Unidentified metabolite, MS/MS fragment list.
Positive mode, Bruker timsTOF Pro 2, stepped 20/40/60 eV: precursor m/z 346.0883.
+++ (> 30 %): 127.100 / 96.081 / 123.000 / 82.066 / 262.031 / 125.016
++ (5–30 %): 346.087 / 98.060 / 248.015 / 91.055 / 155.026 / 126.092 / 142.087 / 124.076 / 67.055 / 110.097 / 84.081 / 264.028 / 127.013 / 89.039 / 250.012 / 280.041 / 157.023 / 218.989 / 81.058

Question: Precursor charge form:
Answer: [M+H]+
Question: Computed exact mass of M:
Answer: 345.0802
Question: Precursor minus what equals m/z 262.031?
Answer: C5H8O
Question: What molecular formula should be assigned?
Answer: C15H20ClNO4S
Question: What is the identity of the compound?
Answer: 8-[3-chloro-5-(methoxymethyl)benzenesulfonyl]-5-oxa-8-azaspiro[3.5]nonane
Question: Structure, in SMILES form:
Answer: C1CCC12CN(S(=O)(=O)c1cc(Cl)cc(COC)c1)CCO2
